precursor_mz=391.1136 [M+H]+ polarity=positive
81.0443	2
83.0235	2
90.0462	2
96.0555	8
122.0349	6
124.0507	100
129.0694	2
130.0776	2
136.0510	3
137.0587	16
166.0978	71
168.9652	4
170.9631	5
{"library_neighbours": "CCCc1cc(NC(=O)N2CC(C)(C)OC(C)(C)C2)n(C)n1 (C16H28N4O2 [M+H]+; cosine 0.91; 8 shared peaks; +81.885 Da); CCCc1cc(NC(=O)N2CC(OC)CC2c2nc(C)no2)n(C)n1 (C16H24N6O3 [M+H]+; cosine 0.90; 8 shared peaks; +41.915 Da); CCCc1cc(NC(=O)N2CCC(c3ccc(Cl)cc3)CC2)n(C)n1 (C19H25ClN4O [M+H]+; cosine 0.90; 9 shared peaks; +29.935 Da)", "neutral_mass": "390.1055", "formula": "C18H23BrN4O", "fragments": "166.0978 C8H12N3O+; 137.0587 C6H7N3O+; 124.0507 C5H6N3O+; 122.0349 C5H4N3O+; 96.0555 C4H6N3+", "smiles": "CCCc1cc(NC(=O)N2CC(Cc3ccccc3Br)C2)n(C)n1", "instrument": "Bruker timsTOF Pro 2", "collision_energy": "60 eV", "ccs": "193.6"}
